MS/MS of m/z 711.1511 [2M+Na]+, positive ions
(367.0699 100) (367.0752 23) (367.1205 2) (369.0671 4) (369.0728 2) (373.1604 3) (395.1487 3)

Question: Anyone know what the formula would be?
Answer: C15H15F3N2O2S
Question: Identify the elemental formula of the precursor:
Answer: C30H30F6N4NaO4S2+
Question: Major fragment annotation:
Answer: 367.0699 C15H15F3N2NaO2S+
Question: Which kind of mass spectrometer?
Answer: Bruker timsTOF Pro 2
Question: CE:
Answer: 20 eV
Question: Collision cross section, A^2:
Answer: 250.1
